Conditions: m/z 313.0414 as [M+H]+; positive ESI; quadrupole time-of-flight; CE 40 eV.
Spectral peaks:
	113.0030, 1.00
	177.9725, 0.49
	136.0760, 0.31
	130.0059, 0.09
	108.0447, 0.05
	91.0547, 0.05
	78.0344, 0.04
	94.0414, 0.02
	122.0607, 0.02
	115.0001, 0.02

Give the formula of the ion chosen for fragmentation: C13H14ClN2O3S+. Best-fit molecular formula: C13H13ClN2O3S. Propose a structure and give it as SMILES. CCN(c1ccc(O)cc1)S(=O)(=O)c1cncc(Cl)c1.
